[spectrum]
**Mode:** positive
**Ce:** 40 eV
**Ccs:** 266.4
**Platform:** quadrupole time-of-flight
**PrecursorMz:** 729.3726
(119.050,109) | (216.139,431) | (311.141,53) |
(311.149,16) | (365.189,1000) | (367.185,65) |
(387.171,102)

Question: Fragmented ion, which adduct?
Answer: [2M+H]+
Question: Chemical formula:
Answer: C19H28N2O3S
Question: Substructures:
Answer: amide; sulfonamide; benzene ring
Question: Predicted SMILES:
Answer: Cc1cccc(C(=O)N2CCCC(N(C3CCC3)S(C)(=O)=O)CC2)c1
